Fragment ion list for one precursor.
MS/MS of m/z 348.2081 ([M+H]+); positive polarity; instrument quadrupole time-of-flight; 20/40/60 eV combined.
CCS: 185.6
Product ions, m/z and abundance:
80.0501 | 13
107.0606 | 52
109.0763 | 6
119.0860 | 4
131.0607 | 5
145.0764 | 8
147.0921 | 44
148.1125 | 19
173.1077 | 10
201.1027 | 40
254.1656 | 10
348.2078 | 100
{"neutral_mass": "347.1998", "precursor_ion": "C22H26N3O+", "fragments": "201.1027 C12H13N2O+, 147.0921 C9H11N2+, 107.0606 C6H7N2+", "formula": "C22H25N3O", "rdbe": "12", "groups": "amide; tertiary amine; benzene ring; pyridine; alkyne", "smiles": "N(C(=O)CCCC#C)c1ncccc1CN1CCc2ccccc2CC1"}
